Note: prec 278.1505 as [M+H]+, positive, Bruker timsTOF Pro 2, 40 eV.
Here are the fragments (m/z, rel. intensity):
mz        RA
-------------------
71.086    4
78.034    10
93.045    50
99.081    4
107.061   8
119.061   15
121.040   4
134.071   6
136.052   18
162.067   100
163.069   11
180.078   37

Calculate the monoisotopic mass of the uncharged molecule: 277.1426. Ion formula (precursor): C14H20N3O3+. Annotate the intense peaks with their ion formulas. 180.078 C8H10N3O2+, 162.067 C8H8N3O+, 136.052 C6H6N3O+, 134.071 C7H8N3+, 99.081 C6H11O+, 71.086 C5H11+. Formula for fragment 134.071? C7H8N3+. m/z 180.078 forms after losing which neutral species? C6H10O. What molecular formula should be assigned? C14H19N3O3. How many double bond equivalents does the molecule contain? 7. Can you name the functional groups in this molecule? ester; pyridine. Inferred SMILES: CC(C)(C)CC(=O)OCCn1nc2ccccn2c1=O.
